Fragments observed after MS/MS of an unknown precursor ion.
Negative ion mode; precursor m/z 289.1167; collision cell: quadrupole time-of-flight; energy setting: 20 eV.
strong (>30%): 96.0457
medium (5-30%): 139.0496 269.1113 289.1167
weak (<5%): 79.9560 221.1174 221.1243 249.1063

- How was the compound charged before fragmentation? [M-H]-
- Molecular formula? C13H17F3N2O2
- SMILES: N(C(=O)NCc1ccco1)C1CCCC(C(F)(F)F)C1
- What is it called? 3-[(furan-2-yl)methyl]-1-[3-(trifluoromethyl)cyclohexyl]urea
